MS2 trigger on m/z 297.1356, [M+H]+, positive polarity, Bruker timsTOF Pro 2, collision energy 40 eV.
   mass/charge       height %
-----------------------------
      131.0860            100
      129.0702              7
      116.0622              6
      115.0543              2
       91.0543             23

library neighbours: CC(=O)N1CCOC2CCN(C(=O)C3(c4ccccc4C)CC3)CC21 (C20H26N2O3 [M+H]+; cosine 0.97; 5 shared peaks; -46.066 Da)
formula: C16H16N4O2
fragments: 131.0860 C10H11+, 129.0702 C10H9+, 116.0622 C9H8+, 91.0543 C7H7+
groups: benzene ring
smiles: Cc1nc(Cc2noc(C3CCCc4ccccc43)n2)no1
